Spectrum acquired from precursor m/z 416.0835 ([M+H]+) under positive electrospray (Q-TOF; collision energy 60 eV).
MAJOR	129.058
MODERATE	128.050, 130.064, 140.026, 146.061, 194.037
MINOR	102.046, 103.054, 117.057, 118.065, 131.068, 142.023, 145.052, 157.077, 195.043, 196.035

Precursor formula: C20H19ClN3O3S+. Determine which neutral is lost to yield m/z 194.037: C10H10N2O2S. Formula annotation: C20H18ClN3O3S. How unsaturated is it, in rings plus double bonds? 13. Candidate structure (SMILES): CN(C1CCN(c2ccccc2Cl)C1=O)S(=O)(=O)c1cccc2cnccc12.
